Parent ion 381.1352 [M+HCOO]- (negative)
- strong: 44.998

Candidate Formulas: C14H26ClN2O3P (+0.1 ppm), C14H20N6O2S (+0.5 ppm), C13H21F5O4 (+3.0 ppm), C11H18F6N4O (-4.4 ppm); 32 CHNOPSFCl formulas within 5 ppm
Formula: C14H20N6O2S
Name: N-methyl-N-[(1-{3-methyl-[1,2,4]triazolo[4,3-b]pyridazin-6-yl}azetidin-3-yl)methyl]cyclopropanesulfonamide
Smiles: Cc1nnc2ccc(N3CC(CN(C)S(=O)(=O)C4CC4)C3)nn12
Instrument: Orbitrap ID-X
Collision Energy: 15% (normalized)
